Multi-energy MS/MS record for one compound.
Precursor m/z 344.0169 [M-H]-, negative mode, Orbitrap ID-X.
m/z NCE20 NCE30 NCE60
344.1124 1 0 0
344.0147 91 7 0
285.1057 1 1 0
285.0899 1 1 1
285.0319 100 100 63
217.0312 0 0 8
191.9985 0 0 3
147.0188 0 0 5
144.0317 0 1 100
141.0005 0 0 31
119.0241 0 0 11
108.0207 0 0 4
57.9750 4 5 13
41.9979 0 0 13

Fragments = 141.0005 C6H5O2S-; 41.9979 CNO-
Formula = C15H11N3O3S2
Smiles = O=C(Nc1nncs1)c1ccc(S(=O)(=O)c2ccccc2)cc1
